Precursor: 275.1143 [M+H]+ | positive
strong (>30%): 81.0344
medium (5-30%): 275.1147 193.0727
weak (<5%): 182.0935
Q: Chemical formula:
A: C13H14N4O3
Q: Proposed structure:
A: CN(Cc1ccoc1)c1c(C#N)c(=O)n(C)c(=O)n1C
Q: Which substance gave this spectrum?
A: 6-{[(furan-3-yl)methyl](methyl)amino}-1,3-dimethyl-2,4-dioxo-1,2,3,4-tetrahydropyrimidine-5-carbonitrile
Q: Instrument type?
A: Bruker timsTOF Pro 2
Q: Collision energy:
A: stepped 20/40/60 eV
Q: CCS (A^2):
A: 158.7
